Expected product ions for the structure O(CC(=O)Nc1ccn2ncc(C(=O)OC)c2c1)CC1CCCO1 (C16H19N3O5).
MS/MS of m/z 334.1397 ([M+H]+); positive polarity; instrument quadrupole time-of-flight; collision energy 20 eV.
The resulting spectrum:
|m/z (Th)|RelativeIntensity|
|-----|-----|
|334.140|100|
|302.114|100|
|85.065|23|
|115.076|20|
|204.077|8|
|250.082|7|
|218.057|5|
|160.051|3|
|67.055|2|
|220.071|2|
CCS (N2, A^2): 178.3
